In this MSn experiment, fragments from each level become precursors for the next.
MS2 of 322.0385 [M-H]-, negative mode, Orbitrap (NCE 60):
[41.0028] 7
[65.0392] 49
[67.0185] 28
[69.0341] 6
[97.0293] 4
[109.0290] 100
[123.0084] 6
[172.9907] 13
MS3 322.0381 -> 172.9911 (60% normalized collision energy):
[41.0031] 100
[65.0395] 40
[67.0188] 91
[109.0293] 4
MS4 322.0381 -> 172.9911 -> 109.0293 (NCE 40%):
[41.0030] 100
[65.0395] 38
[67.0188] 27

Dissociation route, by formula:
C14H12NO6S- -(C8H7NO2)-> C6H5O4S- -(O2S)-> C6H5O2-
formula	C14H13NO6S
class	Benzenoids > Benzene and substituted derivatives > Benzenesulfonamides
smiles	Oc1cc(O)cc2c1CN(S(=O)(=O)c1ccc(O)cc1O)C2
name	PS10
